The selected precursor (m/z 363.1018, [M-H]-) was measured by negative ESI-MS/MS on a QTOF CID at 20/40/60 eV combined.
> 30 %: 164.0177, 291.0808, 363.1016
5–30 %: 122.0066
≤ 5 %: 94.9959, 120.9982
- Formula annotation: C17H20N2O5S
- Substructures: carboxylic acid; amide; lactam; thioether; benzene ring
- Compound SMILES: O=C(O)CCN(C(=O)c1ccc2c(c1)NC(=O)CS2)C1CCOCC1
